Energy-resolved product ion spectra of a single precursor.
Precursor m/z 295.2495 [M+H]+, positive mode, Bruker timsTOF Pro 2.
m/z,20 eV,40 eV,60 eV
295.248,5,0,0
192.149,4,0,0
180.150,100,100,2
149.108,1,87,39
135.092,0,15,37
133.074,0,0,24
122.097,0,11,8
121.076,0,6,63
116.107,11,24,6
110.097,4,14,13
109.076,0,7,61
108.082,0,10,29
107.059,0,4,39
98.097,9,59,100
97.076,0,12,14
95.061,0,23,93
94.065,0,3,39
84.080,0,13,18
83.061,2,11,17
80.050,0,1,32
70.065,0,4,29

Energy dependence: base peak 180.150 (C10H18N3+) at low CE -> 98.097 (C6H12N+) at high CE.
Main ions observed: 180.150 C10H18N3+; 149.108 C9H13N2+; 135.092 C8H11N2+; 133.074 C8H9N2+; 122.097 C8H12N+; 121.076 C7H9N2+; 116.107 C6H14NO+; 110.097 C7H12N+. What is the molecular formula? C16H30N4O. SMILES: CCC(COC)NCC1CCCN(C)C1c1cncn1C.
